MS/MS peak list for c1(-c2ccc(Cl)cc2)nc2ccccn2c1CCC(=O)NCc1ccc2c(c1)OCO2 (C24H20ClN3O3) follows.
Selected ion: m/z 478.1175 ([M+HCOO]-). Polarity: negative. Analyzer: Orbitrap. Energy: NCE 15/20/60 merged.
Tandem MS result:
1) 44.9977, 100 = CHO2-
2) 118.0662, 4 = C8H8N-
3) 204.0664, 2 = C11H10NO3-
4) 227.0382, 9 = C13H8ClN2-
5) 255.0696, 22 = C15H12ClN2-
6) 280.0414, 6
7) 281.0489, 12 = C16H10ClN2O-
8) 432.1121, 66 = C24H19ClN3O3-
9) 478.1172, 2
